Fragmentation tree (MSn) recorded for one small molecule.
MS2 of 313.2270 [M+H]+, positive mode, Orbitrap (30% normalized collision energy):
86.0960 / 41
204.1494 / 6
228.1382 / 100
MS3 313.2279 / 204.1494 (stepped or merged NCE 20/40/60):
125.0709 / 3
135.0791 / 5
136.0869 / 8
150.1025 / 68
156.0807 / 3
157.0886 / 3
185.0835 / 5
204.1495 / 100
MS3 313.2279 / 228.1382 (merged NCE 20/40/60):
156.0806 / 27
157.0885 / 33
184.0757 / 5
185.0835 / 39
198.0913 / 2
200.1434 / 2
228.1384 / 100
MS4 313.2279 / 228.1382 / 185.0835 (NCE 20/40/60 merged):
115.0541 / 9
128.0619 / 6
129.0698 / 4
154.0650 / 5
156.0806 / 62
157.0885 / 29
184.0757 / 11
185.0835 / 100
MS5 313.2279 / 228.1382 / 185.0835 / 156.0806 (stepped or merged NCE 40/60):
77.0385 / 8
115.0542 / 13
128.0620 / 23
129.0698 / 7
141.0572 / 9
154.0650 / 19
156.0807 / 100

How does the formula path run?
C20H29N2O+, minus C5H11N gives C15H18NO+, minus C3H7 gives C12H11NO+, minus CHO gives C11H10N+
1. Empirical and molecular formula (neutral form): C20H28N2O
2. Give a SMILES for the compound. CCCCc1ccc2[nH]c(C)c(CN3CCCCC3)c(=O)c2c1
